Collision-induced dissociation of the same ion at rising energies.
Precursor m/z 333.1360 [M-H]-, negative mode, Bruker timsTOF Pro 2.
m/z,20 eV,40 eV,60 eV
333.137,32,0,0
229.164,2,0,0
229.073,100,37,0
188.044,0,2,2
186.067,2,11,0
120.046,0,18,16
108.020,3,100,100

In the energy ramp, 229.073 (C11H9N4O2-) starts as the base peak and 108.020 (C4H2N3O-) ends as it.
{"fragments": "229.073 C11H9N4O2-; 186.067 C10H8N3O-; 120.046 C7H6NO-; 108.020 C4H2N3O-", "formula": "C19H18N4O2", "smiles": "NC(=O)c1ccc(C(=O)Nc2ccnn2CCc2ccccc2)cc1"}
